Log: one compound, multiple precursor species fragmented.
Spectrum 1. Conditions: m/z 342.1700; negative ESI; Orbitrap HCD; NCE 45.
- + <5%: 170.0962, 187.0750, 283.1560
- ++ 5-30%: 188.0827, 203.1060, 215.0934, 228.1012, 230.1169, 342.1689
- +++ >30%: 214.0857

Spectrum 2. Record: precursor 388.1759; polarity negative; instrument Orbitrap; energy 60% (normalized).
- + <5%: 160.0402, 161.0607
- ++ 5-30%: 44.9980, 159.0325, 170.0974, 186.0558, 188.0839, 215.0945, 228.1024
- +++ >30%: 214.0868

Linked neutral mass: 343.1773 from 342.1700 as [M-H]-; 343.1777 from 388.1759 as [M+HCOO]-
FORMULA	C20H25NO4
FRAGMENTS	from the [M-H]- precursor, 228.1012 C14H14NO2-, 215.0934 C13H13NO2-, 214.0857 C13H12NO2-, 203.1060 C13H15O2-, 188.0827 C12H12O2-
SMILES	COc1ccc(C2(C#N)CCC(C(=O)O)CC2)cc1OC1CCCC1
NAME	Cilomilast
